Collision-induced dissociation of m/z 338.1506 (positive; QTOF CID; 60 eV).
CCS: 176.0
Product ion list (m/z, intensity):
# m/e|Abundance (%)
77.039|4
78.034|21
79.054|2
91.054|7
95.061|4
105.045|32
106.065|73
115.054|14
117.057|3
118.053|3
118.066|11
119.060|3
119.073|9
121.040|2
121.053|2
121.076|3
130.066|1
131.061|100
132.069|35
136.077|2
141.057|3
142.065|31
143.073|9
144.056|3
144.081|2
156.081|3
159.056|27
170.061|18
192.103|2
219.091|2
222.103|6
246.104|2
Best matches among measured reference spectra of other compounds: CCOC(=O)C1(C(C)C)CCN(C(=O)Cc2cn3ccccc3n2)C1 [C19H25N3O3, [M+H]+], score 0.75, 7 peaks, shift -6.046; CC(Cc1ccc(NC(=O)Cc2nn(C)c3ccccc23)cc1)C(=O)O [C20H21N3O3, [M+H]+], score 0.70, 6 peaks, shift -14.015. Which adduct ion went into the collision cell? [M+H]+. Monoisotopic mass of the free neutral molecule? 337.1426. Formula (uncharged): C19H19N3O3. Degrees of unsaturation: 12. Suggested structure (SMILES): COC(=O)CCc1ccc(NCc2cc(=O)n3ccccc3n2)cc1.
